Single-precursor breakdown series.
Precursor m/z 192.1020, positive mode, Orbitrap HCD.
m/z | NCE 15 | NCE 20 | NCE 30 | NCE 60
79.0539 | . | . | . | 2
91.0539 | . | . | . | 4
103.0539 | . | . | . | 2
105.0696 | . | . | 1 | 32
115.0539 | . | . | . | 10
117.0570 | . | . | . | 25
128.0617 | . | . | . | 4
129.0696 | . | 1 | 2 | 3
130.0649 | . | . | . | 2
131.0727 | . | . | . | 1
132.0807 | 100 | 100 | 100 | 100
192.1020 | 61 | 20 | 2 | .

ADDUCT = [M+H]+
FRAGMENTS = 132.0807 C9H10N+; 117.0570 C8H7N+; 115.0539 C9H7+; 105.0696 C8H9+
FORMULA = C11H13NO2
SMILES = c12ccccc1C(CC(=O)O)NCC2
